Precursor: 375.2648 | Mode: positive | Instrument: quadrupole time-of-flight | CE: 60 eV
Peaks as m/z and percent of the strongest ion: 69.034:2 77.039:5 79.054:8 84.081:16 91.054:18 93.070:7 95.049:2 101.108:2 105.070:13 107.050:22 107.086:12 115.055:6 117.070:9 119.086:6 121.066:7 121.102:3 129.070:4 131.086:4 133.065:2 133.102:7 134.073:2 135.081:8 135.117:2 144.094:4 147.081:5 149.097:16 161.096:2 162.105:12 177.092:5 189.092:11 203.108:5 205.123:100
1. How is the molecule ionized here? [M+H]+
2. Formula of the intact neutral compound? C22H34N2O3
3. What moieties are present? amide, phenol, benzene ring, piperidine
4. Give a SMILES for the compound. CC(C)C(=O)N1CCC(NC(=O)c2cc(C(C)C)cc(C(C)C)c2O)CC1
